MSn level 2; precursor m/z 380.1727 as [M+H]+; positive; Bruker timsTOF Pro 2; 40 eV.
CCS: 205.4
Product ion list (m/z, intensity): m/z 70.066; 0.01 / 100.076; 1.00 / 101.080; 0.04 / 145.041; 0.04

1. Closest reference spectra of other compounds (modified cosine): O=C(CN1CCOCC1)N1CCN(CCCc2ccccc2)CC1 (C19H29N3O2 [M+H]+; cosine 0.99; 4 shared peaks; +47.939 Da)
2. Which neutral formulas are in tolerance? C20H21N5O3 (+2.6 ppm), C15H22ClN9O (+4.9 ppm), C13H26N5O6P (+8.8 ppm); 76 CHNOPSFCl formulas within 10 ppm
3. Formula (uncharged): C20H21N5O3
4. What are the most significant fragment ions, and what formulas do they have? 145.041 C8H5N2O+; 100.076 C5H10NO+
5. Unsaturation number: 13
6. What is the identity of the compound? N-{4-[2-(morpholin-4-yl)acetamido]phenyl}-1H-indazole-3-carboxamide
7. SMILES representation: c1(NC(=O)c2n[nH]c3ccccc23)ccc(NC(=O)CN2CCOCC2)cc1
